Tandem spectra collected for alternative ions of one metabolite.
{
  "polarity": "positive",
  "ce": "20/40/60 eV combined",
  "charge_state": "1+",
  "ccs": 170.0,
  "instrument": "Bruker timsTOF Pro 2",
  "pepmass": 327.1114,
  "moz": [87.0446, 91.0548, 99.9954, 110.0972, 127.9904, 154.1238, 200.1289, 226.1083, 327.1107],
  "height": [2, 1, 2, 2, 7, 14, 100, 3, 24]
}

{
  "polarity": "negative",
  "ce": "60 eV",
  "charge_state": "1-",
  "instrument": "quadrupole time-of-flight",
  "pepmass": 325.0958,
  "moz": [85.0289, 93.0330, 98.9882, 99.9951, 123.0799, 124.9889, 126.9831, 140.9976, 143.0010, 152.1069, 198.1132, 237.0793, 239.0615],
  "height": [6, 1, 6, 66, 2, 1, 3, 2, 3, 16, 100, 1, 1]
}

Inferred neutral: 326.1041 from 327.1114 as [M+H]+; 326.1031 from 325.0958 as [M-H]-
1. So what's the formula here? C15H19ClN2O4
2. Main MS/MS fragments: from the [M-H]- precursor, 198.1132 C10H16NO3-, 152.1069 C9H14NO-, 99.9951 C4H3ClN-, 98.9882 C4H2ClN-, 85.0289 C4H5O2-
3. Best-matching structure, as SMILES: O=C(c1cc(Cl)c[nH]1)N1CCC(C2CCC(C(=O)O)O2)CC1
4. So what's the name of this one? (2R,5S)-5-[1-(4-chloro-1H-pyrrole-2-carbonyl)piperidin-4-yl]oxolane-2-carboxylic acid
